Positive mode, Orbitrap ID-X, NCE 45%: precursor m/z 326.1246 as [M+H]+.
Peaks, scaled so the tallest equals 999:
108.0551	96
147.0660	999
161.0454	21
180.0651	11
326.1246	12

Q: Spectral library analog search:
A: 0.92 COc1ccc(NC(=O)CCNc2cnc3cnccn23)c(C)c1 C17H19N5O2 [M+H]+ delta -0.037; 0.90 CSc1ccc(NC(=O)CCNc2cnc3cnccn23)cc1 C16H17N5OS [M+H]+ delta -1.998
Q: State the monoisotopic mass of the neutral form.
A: 325.1175
Q: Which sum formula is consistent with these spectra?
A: C16H15N5O3
Q: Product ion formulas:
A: 147.0660 C7H7N4+
Q: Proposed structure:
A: O=C(CCNc1cnc2cnccn12)Nc1ccc2c(c1)OCO2
Q: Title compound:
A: N-(2H-1,3-BENZODIOXOL-5-YL)-3-({IMIDAZO[1,2-A]PYRAZIN-3-YL}AMINO)PROPANAMIDE
